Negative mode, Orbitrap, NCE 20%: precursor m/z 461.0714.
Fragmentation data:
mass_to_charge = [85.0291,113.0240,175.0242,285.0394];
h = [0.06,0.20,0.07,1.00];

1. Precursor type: [M-H]-
2. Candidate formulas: C20H19ClF4N2O2S (-1.1 ppm), C21H18O12 (-2.5 ppm), C16H20F5N2O4PS (-3.2 ppm), C14H23F5O7S2 (-4.0 ppm), C13H18F4N6O4S2 (+4.3 ppm); 210 CHNOPSFCl formulas within 5 ppm
3. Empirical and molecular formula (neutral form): C21H18O12
4. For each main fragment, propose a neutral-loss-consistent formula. 285.0394 C15H9O6-; 175.0242 C6H7O6-; 113.0240 C5H5O3-; 85.0291 C4H5O2-
5. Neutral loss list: C6H8O6 (an anhydro-hexuronic acid) to 285.0394
6. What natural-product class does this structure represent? Shikimates and Phenylpropanoids / Flavonoids
7. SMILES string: C1(O)C(C(=O)O)OC(Oc2cc3oc(-c4ccc(O)cc4)cc(=O)c3c(O)c2O)C(O)C1O
8. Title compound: Scutellarin
9. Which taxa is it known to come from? Perilla frutescens, Scutellaria lateriflora, Scutellaria indica and others
